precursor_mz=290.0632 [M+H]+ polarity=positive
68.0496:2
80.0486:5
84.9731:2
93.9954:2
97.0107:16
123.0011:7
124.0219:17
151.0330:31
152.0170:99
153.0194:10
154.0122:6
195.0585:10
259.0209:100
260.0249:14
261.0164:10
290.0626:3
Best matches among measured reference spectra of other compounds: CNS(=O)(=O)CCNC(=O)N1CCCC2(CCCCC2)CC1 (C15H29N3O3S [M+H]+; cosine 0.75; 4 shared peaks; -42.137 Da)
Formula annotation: C10H15N3O3S2
Which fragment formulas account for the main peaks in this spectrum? 259.0209 C9H11N2O3S2+, 152.0170 C7H6NOS+, 151.0330 C7H7N2S+
Unsaturation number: 5
Annotation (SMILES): CNS(=O)(=O)CCNC(=O)c1csc(C2CC2)n1
Which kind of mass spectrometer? Bruker timsTOF Pro 2
CE: 20/40/60 eV combined
Collision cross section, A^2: 162.9
